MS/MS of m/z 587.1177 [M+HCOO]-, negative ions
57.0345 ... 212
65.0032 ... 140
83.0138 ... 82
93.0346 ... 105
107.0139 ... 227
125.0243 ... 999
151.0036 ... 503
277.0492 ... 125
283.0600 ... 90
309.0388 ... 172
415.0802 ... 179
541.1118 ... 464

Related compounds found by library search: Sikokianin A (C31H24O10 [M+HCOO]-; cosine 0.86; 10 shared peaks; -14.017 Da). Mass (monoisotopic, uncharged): 542.1213. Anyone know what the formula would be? C30H22O10. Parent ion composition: C31H23O12-. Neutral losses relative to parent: CH2O2 (formic acid from the adduct) to 541.1118. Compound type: Phenylpropanoids and polyketides > Flavonoids > Biflavonoids and polyflavonoids. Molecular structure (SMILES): O=C1c2c(O)cc(O)cc2OC(c2ccc(O)cc2)C1C1C(=O)c2c(O)cc(O)cc2OC1c1ccc(O)cc1. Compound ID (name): Chamaejasmine. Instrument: Orbitrap ID-X. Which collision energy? stepped or merged NCE 15/20/60.
